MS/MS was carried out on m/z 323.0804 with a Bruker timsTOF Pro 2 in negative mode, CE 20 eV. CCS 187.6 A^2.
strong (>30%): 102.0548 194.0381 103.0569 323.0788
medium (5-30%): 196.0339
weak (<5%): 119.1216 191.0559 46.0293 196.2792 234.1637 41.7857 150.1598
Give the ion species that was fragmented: [M-H]-
Identify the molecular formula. C15H17ClN2O4
Annotated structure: C1(=O)C(C(=O)N(C)CCC(=O)O)CCN1c1cccc(Cl)c1
